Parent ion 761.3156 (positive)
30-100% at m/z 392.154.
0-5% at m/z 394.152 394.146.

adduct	[2M+Na]+
neutral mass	369.1623
formula	C19H23N5OS
instrument	Bruker timsTOF Pro 2
collision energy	20 eV
ccs	256.5
